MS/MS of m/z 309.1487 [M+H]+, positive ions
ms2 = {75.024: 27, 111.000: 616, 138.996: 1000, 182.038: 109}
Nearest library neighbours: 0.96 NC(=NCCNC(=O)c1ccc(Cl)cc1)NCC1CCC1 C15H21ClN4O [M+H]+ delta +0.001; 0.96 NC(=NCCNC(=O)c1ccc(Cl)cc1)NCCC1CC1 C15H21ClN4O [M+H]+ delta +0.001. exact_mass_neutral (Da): 308.1404. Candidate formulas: C15H21ClN4O (+3.4 ppm), C15H20F4O2 (+4.8 ppm), C9H20N6O6 (-9.8 ppm), C8H17F5N6O (+9.8 ppm); 37 CHNOPSFCl formulas within 10 ppm. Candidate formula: C15H21ClN4O. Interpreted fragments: 182.038 C9H9ClNO+; 138.996 C7H4ClO+; 111.000 C6H4Cl+. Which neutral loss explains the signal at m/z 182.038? C6H13N3. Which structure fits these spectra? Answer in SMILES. CC(NC(N)=NCCNC(=O)c1ccc(Cl)cc1)C1CC1. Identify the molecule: N-[2-({amino[(1-cyclopropylethyl)amino]methylidene}amino)ethyl]-4-chlorobenzamide. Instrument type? Bruker timsTOF Pro 2. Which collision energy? 60 eV. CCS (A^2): 179.6.
